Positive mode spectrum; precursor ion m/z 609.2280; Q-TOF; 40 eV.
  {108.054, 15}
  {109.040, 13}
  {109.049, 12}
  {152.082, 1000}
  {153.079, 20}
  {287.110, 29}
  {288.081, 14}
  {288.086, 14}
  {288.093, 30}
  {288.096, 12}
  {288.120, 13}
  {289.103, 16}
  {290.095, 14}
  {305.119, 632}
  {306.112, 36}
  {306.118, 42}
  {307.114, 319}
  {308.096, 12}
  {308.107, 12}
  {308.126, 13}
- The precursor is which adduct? [2M+H]+
- Top-ranked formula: C15H17ClN4O
- Structure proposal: Cc1cc(C(=O)N2CCNC(c3cccc(Cl)c3)C2)[nH]n1
